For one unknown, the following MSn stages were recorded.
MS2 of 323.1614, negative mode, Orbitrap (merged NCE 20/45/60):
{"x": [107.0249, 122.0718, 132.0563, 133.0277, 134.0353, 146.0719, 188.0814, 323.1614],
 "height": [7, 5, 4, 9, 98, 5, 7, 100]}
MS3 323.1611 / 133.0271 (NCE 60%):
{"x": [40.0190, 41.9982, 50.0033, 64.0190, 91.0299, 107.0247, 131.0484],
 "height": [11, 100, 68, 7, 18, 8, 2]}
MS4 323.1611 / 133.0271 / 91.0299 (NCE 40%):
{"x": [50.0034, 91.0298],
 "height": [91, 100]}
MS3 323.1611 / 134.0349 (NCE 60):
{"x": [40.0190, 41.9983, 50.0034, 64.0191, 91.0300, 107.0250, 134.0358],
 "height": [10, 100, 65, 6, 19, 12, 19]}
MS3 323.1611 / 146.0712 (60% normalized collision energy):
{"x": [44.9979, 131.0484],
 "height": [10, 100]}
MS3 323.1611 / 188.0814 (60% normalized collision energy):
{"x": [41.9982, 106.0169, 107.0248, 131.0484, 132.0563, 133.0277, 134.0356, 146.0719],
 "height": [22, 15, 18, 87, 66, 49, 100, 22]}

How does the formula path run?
C17H19N6O-, minus C9H11N3O gives C8H8N3-
- Anyone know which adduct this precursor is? [M-H]-
- Assigned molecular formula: C17H20N6O
- Which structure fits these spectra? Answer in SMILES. CCc1cc(N2CCC(n3c(=O)[nH]c4cccnc43)CC2)ncn1
- Title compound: 3-[1-(6-ethylpyrimidin-4-yl)piperidin-4-yl]-1H,2H,3H-imidazo[4,5-b]pyridin-2-one
